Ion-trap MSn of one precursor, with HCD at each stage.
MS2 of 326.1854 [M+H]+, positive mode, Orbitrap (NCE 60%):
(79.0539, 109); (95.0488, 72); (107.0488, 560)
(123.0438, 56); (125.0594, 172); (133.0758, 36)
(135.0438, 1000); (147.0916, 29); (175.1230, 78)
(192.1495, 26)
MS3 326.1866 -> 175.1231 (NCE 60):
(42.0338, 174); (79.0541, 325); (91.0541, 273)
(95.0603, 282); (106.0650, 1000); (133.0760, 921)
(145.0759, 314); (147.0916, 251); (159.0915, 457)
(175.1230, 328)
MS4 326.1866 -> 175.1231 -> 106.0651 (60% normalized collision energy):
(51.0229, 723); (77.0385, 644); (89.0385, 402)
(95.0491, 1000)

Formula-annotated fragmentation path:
C19H24N3O2+ -(C8H9NO2)-> C11H15N2+ -(C4H7N)-> C7H8N+
FORMULA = C19H23N3O2
SMILES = Cc1ccc(O)cc1C(=O)N1CCCC2c3ncn(C)c3CCC21
